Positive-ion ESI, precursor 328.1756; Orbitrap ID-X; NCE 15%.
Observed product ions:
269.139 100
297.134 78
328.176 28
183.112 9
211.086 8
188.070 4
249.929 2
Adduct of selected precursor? [M+H]+. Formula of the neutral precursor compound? C17H21N5O2. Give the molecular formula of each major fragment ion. 297.134 C16H17N4O2+; 269.139 C15H17N4O+; 183.112 C9H15N2O2+. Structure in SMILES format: CNC(=O)C1CCCCN1C(=O)Cn1cnc(-c2ccccc2)n1.
